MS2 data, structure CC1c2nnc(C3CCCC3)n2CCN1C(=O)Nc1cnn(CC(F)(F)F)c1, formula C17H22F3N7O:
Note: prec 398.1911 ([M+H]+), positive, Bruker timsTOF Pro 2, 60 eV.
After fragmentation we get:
{164.1186, 1.00}  {207.1608, 0.26}  {96.0560, 0.10}  {138.1029, 0.10}  {70.0656, 0.08}  {191.1295, 0.08}  {122.0718, 0.06}  {192.1365, 0.06}
Ion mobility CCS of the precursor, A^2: 192.7
